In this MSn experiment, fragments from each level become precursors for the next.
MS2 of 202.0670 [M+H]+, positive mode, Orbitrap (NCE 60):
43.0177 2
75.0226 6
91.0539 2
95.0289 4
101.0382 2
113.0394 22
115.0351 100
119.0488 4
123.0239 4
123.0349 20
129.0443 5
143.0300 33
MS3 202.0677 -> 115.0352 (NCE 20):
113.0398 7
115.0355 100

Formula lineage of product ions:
C9H10F2NO2+ -(C3H5NO2)-> C6H5F2+
Formula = C9H9F2NO2
Smiles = NC(CC(=O)O)c1ccc(F)cc1F
